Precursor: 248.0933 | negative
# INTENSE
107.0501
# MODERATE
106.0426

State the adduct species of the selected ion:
[M-H]-
Neutral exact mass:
249.1001
Formula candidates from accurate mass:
C13H15NO4 (+1.9 ppm), C11H17F2NOS (+2.7 ppm), C11H20FNS2 (-6.2 ppm), C14H16FNS (+7.3 ppm), C11H12FN5O (-8.1 ppm); 10 CHNOPSFCl formulas within 10 ppm
Formula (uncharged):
C13H15NO4
Annotate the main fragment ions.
107.0501 C7H7O-; 106.0426 C7H6O-
SMILES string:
Cc1ccccc1OCC(=O)NC1(C(=O)O)CC1
Instrument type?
Bruker timsTOF Pro 2
Collision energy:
60 eV
Collision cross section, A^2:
161.7
